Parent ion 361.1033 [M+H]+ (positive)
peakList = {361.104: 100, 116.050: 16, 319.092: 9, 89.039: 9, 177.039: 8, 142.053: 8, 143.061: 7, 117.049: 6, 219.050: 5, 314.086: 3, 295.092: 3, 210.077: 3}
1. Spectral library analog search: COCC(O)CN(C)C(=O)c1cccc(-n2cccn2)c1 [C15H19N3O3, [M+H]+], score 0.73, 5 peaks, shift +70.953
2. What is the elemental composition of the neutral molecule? C16H11F3N6O
3. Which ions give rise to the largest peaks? 319.092 C14H10F3N6+, 219.050 C7H6F3N4O+, 177.039 C5H4F3N4+, 143.061 C9H7N2+
4. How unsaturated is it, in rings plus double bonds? 13
5. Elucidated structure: Cc1cc(Oc2ccc(-n3cccn3)cc2)n2nc(C(F)(F)F)nc2n1
6. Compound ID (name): 1-(4-{[5-methyl-2-(trifluoromethyl)-[1,2,4]triazolo[1,5-a]pyrimidin-7-yl]oxy}phenyl)-1H-pyrazole
7. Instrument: Bruker timsTOF Pro 2
8. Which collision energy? stepped 20/40/60 eV
